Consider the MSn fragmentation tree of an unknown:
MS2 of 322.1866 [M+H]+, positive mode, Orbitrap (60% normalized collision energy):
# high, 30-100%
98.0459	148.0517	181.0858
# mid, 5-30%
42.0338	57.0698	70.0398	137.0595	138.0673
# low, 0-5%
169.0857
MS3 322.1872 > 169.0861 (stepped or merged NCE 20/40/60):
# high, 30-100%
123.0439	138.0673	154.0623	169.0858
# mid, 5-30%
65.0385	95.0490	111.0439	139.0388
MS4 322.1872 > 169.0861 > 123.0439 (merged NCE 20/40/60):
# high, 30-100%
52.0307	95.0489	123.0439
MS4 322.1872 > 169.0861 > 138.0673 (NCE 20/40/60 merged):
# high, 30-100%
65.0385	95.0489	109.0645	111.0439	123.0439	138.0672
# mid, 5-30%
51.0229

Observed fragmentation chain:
C15H24N5O3+ -(C6H11N5)-> C9H13O3+ -(C2H6O)-> C7H7O2+
C15H24N5O3+ -(C6H11N5)-> C9H13O3+ -(CH3O)-> C8H10O2+
1. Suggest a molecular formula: C15H23N5O3
2. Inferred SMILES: CCCCn1nnc(NCc2cc(OC)c(OC)c(OC)c2)n1
